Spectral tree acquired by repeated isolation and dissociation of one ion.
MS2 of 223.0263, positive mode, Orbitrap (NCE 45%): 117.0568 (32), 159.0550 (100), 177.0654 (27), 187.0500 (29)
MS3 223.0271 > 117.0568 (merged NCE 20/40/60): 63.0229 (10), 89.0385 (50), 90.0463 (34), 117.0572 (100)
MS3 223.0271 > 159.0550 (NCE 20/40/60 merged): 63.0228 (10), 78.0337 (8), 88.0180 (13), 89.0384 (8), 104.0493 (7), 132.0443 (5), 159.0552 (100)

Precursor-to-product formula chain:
C10H8ClN2O2+ -(C2HClNO2)-> C8H7N+
C10H8ClN2O2+ -(CHClO)-> C9H7N2O+
Q: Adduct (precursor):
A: [M+H-H2O]+
Q: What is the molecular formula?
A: C10H9ClN2O3
Q: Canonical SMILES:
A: O=C(O)c1ccc(Cl)c(N2CCNC2=O)c1
